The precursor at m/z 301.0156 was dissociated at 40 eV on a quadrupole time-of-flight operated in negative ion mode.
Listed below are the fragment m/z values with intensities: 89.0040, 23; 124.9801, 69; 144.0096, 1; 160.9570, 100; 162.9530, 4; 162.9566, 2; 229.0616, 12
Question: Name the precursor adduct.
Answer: [M-H]-
Question: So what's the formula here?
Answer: C12H12Cl2N2O3
Question: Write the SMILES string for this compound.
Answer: NC(=O)CC1CN(C(=O)c2c(O)cc(Cl)cc2Cl)C1
